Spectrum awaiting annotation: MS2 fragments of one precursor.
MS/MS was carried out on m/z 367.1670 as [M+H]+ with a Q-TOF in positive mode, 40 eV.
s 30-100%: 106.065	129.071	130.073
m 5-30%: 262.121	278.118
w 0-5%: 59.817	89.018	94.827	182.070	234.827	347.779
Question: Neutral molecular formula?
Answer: C21H22N2O4
Question: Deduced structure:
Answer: CC(=O)NCc1ccc(NC(=O)CC2(C(=O)O)Cc3ccccc3C2)cc1
